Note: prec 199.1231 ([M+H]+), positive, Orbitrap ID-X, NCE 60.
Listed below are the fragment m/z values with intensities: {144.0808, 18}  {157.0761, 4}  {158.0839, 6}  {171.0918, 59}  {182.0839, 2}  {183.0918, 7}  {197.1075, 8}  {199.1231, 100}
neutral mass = 198.1157
precursor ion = C13H15N2+
fragments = 183.0918 C12H11N2+, 171.0918 C11H11N2+, 158.0839 C10H10N2+, 157.0761 C10H9N2+
neutral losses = C2H4 (ethylene) to 171.0918
formula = C13H14N2
rdbe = 8
class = Benzoquinolines
groups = benzene ring, pyridine
smiles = Nc1c2c(nc3ccccc13)CCCC2
name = Tacrine
